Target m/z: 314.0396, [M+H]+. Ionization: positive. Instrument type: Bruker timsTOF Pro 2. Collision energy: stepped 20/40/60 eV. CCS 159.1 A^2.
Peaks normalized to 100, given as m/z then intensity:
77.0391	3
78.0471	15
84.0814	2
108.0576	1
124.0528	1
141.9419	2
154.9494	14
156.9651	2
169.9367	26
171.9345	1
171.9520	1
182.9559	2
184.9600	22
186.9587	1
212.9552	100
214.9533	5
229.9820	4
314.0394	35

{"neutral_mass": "313.0314", "precursor_ion": "C13H17BrNO3+", "fragments": "229.9820 C8H9BrNO2+, 212.9552 C8H6BrO2+, 184.9600 C7H6BrO+, 169.9367 C6H3BrO+, 154.9494 C6H4Br+, 78.0471 C6H6+", "diagnostic_ions": "77.0391 = phenyl", "formula": "C13H16BrNO3", "rdbe": "6", "groups": "amide, methoxy, benzene ring, aryl bromide", "smiles": "COc1ccc(Br)c(C(=O)NC2CCOC2C)c1"}
